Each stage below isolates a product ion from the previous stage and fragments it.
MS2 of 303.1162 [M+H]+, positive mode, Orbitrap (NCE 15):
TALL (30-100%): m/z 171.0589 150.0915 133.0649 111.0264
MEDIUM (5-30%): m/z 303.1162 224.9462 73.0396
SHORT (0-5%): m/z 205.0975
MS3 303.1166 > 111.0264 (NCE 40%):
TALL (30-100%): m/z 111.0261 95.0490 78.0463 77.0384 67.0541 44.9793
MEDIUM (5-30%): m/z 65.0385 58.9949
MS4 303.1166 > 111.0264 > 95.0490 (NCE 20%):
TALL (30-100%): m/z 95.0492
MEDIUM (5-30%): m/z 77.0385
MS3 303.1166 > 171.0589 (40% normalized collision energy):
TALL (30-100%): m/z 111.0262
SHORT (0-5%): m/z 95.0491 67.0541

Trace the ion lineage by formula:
C16H19N2O2S+ -(C10H12N2O2)-> C6H7S+
C16H19N2O2S+ -(C9H8O)-> C7H11N2OS+
Question: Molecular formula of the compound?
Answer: C16H18N2O2S
Question: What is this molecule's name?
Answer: 1-[(1R,2S)-2-hydroxy-2,3-dihydro-1H-inden-1-yl]-3-[(5-methylthiophen-2-yl)methyl]urea
Question: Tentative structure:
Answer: Cc1ccc(CNC(=O)NC2c3ccccc3CC2O)s1
